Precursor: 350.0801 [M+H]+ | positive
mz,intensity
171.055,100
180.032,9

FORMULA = C18H12ClN5O
FRAGMENTS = 180.032 C8H7ClN3+, 171.055 C10H7N2O+
SMILES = O=C(Nc1cccc2ncccc12)c1ncn(-c2ccc(Cl)cc2)n1
INSTRUMENT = Orbitrap ID-X
COLLISION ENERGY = 60% (normalized)
